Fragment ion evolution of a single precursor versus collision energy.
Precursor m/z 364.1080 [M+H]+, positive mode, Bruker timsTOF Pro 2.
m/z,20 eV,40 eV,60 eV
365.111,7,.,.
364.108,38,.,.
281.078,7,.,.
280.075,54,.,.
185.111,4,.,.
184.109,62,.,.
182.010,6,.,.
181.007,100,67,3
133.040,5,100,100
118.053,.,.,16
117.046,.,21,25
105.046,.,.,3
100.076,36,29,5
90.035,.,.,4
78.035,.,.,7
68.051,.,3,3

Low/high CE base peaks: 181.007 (C7H5N2O2S+) / 133.040 (C7H5N2O+).
formula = C15H17N5O4S
smiles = COC1CC(c2nc(C)no2)N(S(=O)(=O)c2c[nH]c3ncccc23)C1
